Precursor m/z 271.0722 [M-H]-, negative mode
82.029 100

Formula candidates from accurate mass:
C12H14F2N2OS (-0.1 ppm), C14H12N2O4 (-0.8 ppm), C10H16F3O3P (+2.1 ppm), C9H12F4N2O3 (+3.9 ppm), C10H19F2O2PS (-6.1 ppm); 35 CHNOPSFCl formulas within 10 ppm
What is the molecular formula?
C14H12N2O4
Main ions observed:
82.029 C4H4NO-
Identify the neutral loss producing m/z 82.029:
C10H7NO3
Key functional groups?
carboxylic acid; amide; benzene ring
Resolved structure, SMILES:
Cc1cc(C(=O)N2CC(C(=O)O)c3ccccc32)no1
Instrument:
Bruker timsTOF Pro 2
CE:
stepped 20/40/60 eV
Collision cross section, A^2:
255.5
